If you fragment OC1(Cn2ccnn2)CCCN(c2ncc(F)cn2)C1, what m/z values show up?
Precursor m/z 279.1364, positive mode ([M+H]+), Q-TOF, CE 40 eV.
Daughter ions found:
- intense, >30%: 126.047, 152.063, 164.063, 192.094
- moderate, 5-30%: 77.039, 79.055, 97.021, 99.036, 114.047, 124.031, 140.063, 151.055, 176.063, 177.070, 178.078, 180.094
